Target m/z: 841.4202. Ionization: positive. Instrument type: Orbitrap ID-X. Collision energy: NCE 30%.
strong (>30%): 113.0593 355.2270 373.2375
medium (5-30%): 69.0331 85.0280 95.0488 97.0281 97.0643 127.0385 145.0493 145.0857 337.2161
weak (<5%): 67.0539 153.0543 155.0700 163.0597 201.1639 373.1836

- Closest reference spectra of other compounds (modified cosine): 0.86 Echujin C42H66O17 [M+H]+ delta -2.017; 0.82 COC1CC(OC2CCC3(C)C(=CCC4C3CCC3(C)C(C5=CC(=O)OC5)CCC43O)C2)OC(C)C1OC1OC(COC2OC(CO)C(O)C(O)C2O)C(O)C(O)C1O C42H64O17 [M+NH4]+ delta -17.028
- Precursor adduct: [M+H]+
- Molecular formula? C42H64O17
- Which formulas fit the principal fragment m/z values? 373.2375 C23H33O4+, 355.2270 C23H31O3+, 113.0593 C6H9O2+
- Where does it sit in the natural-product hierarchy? Terpenoids / Steroids
- List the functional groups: lactone; ketone; alcohol; methoxy; glycoside
- What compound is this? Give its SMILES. COC1CC(OC2CCC3(C)C(CCC45CCC(C6=CC(=O)OC6)C(C)(CCC43)C5=O)C2)OC(C)C1OC1OC(COC2OC(CO)C(O)C(O)C2O)C(O)C(O)C1O
- Genus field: Nerium
